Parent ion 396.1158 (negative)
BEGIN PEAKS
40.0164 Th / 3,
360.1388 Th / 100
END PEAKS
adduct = [M+Cl]-
candidate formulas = C26H19NO (-0.7 ppm), C18H23N3O3S (+1.1 ppm), C13H30Cl2N3O2P (+3.1 ppm), C23H20FNO2 (-3.9 ppm), C15H21F2N3O5 (+4.1 ppm); 38 CHNOPSFCl formulas within 5 ppm
formula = C18H23N3O3S
fragments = 360.1388 C18H22N3O3S-
rdbe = 9
smiles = O=S(=O)(NC1CC(Cn2cccn2)CC1O)c1cccc(C2CC2)c1
instrument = Orbitrap ID-X
collision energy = NCE 20
